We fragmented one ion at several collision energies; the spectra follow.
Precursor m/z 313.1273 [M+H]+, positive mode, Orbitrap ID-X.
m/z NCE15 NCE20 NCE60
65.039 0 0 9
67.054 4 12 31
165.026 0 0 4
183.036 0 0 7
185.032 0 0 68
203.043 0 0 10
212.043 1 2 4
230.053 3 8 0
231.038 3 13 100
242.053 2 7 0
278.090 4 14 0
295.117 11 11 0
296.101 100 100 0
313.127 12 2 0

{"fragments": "296.101 C14H13F3N3O+, 295.117 C14H14F3N4+, 278.090 C14H11F3N3+, 67.054 C5H7+", "formula": "C14H15F3N4O", "smiles": "NC(CNC(=O)c1cccn2cc(C(F)(F)F)nc12)C1CC1"}
